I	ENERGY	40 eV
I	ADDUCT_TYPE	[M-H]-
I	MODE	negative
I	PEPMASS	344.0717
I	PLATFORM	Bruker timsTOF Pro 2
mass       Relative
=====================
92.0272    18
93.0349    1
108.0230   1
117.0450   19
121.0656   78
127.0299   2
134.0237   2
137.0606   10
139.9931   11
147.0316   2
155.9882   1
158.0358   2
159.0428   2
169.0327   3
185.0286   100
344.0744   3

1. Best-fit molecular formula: C16H15N3O4S
2. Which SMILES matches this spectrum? CCOc1cccc(S(=O)(=O)Nc2cc(-c3cccnc3)on2)c1
